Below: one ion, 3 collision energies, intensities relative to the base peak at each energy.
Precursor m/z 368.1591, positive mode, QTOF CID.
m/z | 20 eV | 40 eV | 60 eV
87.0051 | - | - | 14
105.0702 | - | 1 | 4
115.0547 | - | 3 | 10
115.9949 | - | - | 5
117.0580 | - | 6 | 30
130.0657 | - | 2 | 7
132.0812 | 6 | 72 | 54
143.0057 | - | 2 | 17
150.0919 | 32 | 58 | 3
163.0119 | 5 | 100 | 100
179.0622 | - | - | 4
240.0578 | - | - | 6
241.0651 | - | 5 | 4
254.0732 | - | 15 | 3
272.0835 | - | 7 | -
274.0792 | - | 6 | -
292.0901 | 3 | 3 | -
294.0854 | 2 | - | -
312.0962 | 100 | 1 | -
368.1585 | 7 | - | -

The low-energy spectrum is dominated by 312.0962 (C14H13F3N3O2+), the high-energy spectrum by 163.0119 (C5H2F3N2O+).
- Identify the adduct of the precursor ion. [M+H]+
- Fragment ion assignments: 312.0962 C14H13F3N3O2+; 254.0732 C11H10F2N3O2+; 163.0119 C5H2F3N2O+; 150.0919 C9H12NO+; 143.0057 C5HF2N2O+; 132.0812 C9H10N+; 115.0547 C9H7+
- What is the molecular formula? C18H20F3N3O2
- Name: {1-[1-tert-butyl-5-(trifluoromethyl)-1H-pyrazole-4-carbonyl]-2,3-dihydro-1H-indol-3-yl}methanol
- Structure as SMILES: C(C)(C)(C)n1ncc(C(=O)N2CC(CO)c3ccccc32)c1C(F)(F)F
